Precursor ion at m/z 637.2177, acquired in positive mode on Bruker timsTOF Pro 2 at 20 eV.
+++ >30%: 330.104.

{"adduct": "[2M+Na]+", "formula": "C12H16F3N3O3"}
